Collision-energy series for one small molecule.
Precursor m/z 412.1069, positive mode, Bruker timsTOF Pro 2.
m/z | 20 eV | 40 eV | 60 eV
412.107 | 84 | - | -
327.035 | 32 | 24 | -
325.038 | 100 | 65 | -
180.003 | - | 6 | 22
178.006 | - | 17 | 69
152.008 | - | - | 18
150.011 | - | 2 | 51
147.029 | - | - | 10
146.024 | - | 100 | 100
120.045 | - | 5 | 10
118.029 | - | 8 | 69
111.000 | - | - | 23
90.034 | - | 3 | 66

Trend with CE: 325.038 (C17H10ClN2O3+) dominant early, 146.024 (C8H4NO2+) dominant late.
ADDUCT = [M+H]+
FORMULA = C21H18ClN3O4
SMILES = O=C(Nc1cccc(C(=O)N2CCOCC2)c1)c1cc(-c2cccc(Cl)c2)no1
